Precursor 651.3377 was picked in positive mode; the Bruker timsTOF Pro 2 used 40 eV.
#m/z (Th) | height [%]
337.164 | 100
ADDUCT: [2M+Na]+
FORMULA: C17H22N4O2
